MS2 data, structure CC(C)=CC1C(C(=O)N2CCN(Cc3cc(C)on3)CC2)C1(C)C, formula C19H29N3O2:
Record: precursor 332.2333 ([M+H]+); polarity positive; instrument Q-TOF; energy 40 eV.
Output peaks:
dominant: [182.1291 123.1172 99.0919 81.0700]
intermediate: [151.1121 121.1018 109.1013 109.0650 105.0702 95.0859 79.0545 67.0545]
Collision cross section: 193.8
